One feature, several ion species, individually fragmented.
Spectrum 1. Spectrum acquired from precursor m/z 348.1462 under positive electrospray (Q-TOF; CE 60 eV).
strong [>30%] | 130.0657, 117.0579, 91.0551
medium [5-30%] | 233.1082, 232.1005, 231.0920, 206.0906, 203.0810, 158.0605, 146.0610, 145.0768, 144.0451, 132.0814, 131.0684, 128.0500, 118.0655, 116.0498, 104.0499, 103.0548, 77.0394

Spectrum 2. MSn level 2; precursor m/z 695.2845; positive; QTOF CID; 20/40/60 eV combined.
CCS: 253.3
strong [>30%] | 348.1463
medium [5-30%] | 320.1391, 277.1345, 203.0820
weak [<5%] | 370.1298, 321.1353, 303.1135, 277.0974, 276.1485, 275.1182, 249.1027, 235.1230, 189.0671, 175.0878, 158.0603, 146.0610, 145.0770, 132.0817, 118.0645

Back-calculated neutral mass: 347.1389 from 348.1462 as [M+H]+, 347.1386 from 695.2845 as [2M+H]+.
Formula: C19H17N5O2
Fragments: from the [2M+H]+ precursor, 348.1463 C19H18N5O2+; 146.0610 C9H8NO+
Smiles: Cc1cccc(-n2cc(C(=O)N3CCNC(=O)c4ccccc43)nn2)c1
